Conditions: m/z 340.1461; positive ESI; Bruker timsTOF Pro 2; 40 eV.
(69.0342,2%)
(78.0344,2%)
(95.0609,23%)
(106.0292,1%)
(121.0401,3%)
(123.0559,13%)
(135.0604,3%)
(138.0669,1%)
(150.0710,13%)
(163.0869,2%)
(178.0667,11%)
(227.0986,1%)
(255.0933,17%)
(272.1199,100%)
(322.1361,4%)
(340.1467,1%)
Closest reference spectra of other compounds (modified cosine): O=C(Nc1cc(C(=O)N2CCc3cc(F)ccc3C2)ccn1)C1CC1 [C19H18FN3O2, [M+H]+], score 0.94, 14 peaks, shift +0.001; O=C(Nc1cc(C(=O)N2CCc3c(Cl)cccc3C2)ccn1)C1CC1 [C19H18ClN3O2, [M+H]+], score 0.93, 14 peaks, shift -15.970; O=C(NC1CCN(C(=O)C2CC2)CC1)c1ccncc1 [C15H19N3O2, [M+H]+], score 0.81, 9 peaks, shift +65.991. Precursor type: [M+H]+. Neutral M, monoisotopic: 339.1383. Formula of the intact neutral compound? C19H18FN3O2. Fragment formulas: 272.1199 C15H15FN3O+, 255.0933 C15H12FN2O+, 95.0609 C5H7N2+. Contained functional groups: amide, benzene ring, pyridine, aryl fluoride. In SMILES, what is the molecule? O=C(Nc1cc(C(=O)N2CCc3c(F)cccc3C2)ccn1)C1CC1.
